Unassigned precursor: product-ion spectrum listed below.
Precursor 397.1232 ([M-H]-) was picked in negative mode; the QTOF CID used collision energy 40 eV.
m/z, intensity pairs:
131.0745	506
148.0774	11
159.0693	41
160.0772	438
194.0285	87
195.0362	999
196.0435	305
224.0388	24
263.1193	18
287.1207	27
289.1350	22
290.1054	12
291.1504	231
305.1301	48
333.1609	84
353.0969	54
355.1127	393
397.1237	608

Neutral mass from [M-H]-: 397.1232 + 1.0073 = 398.1305 Da.
Even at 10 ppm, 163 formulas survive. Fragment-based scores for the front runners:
C13H24ClFN6O3S +0.4 ppm, 100%
C21H22N2O4S +1.1 ppm, 100%
C11H20F2N8O4S +2.1 ppm, 100%
Tie-break: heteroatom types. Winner C21H22N2O4S (+1.1 ppm, RDBE 12); runner-up C11H20F2N8O4S needs more element kinds.
Fragment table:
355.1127 C19H19N2O3S-, loss of ketene (C2H2O)
196.0435 C9H10NO2S-, loss of C12H11NO2
195.0362 C9H9NO2S-, loss of C12H12NO2
160.0772 C10H10NO-, loss of C11H11NO3S
131.0745 C9H9N-, loss of C12H12NO4S
Bond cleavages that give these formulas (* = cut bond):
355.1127 *N1CCCc2ccc(S(=O)(=O)Nc3ccc4oc(C)c(C)c4c3)cc21
196.0435 *N1CCCc2ccc(S(*)(=O)=O)cc21
195.0362 *N1CCCc2ccc(S(*)(=O)=O)cc21
160.0772 *Nc1ccc2oc(C)c(C)c2c1
The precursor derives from 1-acetyl-N-(2,3-dimethyl-1-benzofuran-5-yl)-1,2,3,4-tetrahydroquinoline-7-sulfonamide (C21H22N2O4S), SMILES CC(=O)N1CCCc2ccc(S(=O)(=O)Nc3ccc4oc(C)c(C)c4c3)cc21.
